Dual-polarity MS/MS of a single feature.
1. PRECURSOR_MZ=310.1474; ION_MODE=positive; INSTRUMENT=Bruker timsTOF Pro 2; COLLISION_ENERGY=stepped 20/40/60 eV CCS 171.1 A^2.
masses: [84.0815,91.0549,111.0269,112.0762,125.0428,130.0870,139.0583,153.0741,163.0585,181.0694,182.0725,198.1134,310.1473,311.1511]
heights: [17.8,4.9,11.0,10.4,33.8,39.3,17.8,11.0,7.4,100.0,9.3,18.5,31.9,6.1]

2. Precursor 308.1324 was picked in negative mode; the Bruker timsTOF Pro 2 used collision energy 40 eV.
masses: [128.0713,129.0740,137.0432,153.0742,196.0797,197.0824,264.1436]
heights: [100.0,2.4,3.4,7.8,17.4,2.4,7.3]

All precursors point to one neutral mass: 309.1401 from 310.1474 as [M+H]+, 309.1397 from 308.1324 as [M-H]-.
{"formula": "C16H23NO3S", "fragments": "from the [M+H]+ precursor, 198.1134 C10H16NO3+, 181.0694 C10H13OS+, 139.0583 C8H11S+, 130.0870 C6H12NO2+, 125.0428 C7H9S+", "smiles": "Cc1cc(CCCC(=O)N2CCC(C)(C(=O)O)C2)c(C)s1"}
